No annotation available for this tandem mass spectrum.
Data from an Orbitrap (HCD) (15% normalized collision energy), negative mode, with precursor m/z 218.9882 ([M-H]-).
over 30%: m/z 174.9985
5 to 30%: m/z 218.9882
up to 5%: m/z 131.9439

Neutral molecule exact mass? 219.9961
Precursor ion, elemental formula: C8H8ClO3S-
Product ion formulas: 174.9985 C7H8ClOS-, 131.9439 C4HClOS-
Formula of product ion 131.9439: C4HClOS-
What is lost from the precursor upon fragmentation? CO2 (carbon dioxide) to 174.9985
Which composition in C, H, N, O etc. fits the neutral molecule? C8H9ClO3S
Ring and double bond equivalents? 4
Key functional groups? carboxylic acid, thiophene, aryl chloride
Structure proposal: CC(C)Oc1cc(C(=O)O)sc1Cl
